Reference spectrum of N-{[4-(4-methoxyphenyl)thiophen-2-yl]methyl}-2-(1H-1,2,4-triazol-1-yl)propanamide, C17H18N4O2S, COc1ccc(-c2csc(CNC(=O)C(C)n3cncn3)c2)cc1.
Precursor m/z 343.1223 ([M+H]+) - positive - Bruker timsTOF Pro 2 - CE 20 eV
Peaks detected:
153.078 (6, C6H9N4O+), 203.054 (100, C12H11OS+), 205.051 (5), 217.069 (7), 343.123 (17, C17H19N4O2S+)
